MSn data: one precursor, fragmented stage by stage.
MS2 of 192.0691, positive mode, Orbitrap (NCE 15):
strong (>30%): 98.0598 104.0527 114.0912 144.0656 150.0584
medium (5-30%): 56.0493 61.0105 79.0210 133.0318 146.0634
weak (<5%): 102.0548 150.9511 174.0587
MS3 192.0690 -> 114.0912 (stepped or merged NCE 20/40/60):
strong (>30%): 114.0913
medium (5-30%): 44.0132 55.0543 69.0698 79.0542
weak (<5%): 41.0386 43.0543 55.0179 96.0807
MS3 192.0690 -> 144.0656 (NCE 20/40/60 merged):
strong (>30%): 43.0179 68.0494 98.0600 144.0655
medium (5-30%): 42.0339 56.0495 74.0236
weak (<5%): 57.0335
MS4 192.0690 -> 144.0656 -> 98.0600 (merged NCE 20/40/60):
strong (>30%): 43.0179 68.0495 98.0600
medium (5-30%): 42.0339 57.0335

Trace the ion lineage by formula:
C7H14NO3S+ -(CH4S)-> C6H10NO3+ -(CH2O2)-> C5H8NO+
The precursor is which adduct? [M+H]+
Determine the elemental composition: C7H13NO3S
State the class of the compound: Organic acids and derivatives > Carboxylic acids and derivatives > Amino acids, peptides, and analogues
SMILES: C(CCSC)(NC(C)=O)C(=O)O
Name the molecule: N-Acetyl-L-methionine
